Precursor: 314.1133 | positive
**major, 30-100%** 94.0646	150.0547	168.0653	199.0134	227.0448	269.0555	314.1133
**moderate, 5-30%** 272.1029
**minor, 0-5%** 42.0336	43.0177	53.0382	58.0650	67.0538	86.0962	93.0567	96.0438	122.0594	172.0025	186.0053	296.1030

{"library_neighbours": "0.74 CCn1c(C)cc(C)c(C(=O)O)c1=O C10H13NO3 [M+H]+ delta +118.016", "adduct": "[M+H]+", "formula": "C16H15N3O4", "precursor_ion": "C16H16N3O4+", "fragments": "296.1030 C16H14N3O3+, 272.1029 C14H14N3O3+, 269.0555 C14H9N2O4+, 150.0547 C8H8NO2+, 94.0646 C6H8N+", "neutral_losses": "H2O (water) to 296.1030", "smiles": "Cc1cc(C)c(C(=O)Nc2ccc3c(c2)NC(=O)CO3)c(=O)[nH]1", "instrument": "Orbitrap ID-X", "collision_energy": "merged NCE 15/20/30/60"}
